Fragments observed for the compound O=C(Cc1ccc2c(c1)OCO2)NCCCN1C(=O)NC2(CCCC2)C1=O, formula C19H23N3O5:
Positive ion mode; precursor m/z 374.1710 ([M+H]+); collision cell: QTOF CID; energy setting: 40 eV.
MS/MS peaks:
big peaks [>30%] | 135.045 [C8H7O2+] 195.113 [C10H15N2O2+]
mid-size peaks [5-30%] | 139.087 [C7H11N2O+] 167.119 [C9H15N2O+] 212.140 [C10H18N3O2+]
small peaks [<5%] | 167.082 [C8H11N2O2+]
